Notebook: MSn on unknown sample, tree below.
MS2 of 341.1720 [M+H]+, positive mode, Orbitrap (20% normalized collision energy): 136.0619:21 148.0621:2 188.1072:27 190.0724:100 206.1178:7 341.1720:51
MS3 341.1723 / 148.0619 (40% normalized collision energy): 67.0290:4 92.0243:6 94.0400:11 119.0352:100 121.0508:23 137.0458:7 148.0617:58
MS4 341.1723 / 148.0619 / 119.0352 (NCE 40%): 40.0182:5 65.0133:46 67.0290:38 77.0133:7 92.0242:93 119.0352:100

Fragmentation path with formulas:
C17H21N6O2+, minus C11H15NO2 gives C6H6N5+, minus CH3N gives C5H3N4+
What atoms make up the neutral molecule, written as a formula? C17H20N6O2. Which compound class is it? Organic acids and derivatives / Carboxylic acids and derivatives. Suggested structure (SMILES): O=C(CCNc1ncnc2nc[nH]c12)NC(CO)Cc1ccccc1.
